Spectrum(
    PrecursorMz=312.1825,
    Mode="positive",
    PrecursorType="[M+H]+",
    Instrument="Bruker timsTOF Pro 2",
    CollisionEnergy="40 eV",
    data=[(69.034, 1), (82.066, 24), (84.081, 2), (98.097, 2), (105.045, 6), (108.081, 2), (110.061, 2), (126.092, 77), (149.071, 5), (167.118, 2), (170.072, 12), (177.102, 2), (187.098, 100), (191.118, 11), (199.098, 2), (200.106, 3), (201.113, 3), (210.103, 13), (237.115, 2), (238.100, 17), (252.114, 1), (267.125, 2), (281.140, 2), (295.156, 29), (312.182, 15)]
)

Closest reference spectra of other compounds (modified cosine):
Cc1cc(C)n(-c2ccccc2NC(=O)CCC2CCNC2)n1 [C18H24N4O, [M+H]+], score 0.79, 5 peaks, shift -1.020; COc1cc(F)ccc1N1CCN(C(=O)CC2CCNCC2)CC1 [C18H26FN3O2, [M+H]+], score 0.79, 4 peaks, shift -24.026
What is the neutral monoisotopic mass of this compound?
311.1746
What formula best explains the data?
C17H21N5O
SMILES:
Cc1cc(NCC2CCN(C)C(=O)C2)nc(-c2ccccn2)n1
